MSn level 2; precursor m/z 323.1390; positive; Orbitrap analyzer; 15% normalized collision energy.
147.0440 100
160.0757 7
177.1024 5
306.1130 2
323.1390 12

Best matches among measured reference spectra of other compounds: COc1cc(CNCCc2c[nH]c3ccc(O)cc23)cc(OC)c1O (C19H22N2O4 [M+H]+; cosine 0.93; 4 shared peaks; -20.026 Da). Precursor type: [M+H]+. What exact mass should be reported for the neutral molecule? 322.1317. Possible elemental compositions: C19H18N2O3 (-0.1 ppm), C13H23ClF4O2 (-1.7 ppm), C15H22F3O2P (+2.4 ppm); 23 CHNOPSFCl formulas within 5 ppm. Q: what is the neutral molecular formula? C19H18N2O3. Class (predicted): Indoles and derivatives. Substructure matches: amide, phenol, benzene ring, indole. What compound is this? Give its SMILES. O=C(C=Cc1ccc(O)cc1)NCCc1c[nH]c2ccc(O)cc12. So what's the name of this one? N-(p-Coumaroyl) Serotonin. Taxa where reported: Carthamus tinctorius, Amorphophallus konjac and 2 more.
